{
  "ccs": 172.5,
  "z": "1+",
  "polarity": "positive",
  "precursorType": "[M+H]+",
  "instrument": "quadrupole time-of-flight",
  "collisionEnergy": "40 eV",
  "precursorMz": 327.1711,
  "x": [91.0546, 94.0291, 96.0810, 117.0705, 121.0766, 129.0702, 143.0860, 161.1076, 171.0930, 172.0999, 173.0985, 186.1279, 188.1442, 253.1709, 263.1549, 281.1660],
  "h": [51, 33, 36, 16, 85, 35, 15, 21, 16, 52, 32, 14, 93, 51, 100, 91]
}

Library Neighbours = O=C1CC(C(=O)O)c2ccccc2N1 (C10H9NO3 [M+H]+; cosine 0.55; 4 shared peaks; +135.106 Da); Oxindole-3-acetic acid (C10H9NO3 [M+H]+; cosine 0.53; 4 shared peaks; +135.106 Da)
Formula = C19H22N2O3
Precursor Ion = C19H23N2O3+
Fragments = 281.1660 C18H21N2O+, 263.1549 C18H19N2+, 188.1442 C13H18N+
Smiles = O=C(O)c1cccc(N2CCCC(CO)(Cc3ccccc3)C2)n1
